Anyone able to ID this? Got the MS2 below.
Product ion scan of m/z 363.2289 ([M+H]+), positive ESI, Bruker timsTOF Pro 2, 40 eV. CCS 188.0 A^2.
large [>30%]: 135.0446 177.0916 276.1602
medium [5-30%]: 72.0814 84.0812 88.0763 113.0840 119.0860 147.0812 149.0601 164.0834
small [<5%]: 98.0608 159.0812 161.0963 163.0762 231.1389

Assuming [M+H]+, what neutral mass results? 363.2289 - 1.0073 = 362.2216 Da.
Q: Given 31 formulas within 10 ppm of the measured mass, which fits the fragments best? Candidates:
C20H30N2O4 +2.9 ppm, 96%
C13H27FN8O3 +7.2 ppm, 36%
C25H30O2 -8.2 ppm, 67%
m/z 276.1602 fits C20H30N2O4 (as C16H22NO3+) and rules out C25H30O2.
Given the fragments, C20H30N2O4 is the most plausible formula (+2.9 ppm; RDBE 7).
Fragment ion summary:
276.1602 C16H22NO3+, loss of morpholine (C4H9NO)
177.0916 C11H13O2+, loss of C9H18N2O2
135.0446 C8H7O2+, loss of C12H24N2O2
113.0840 C6H11NO+, loss of C14H20NO3
88.0763 C4H10NO+, loss of C16H21NO3
Annotation: CC1(C)Cc2cccc(OCC(=O)NCC(C)(C)N3CCOCC3)c2O1, C20H30N2O4
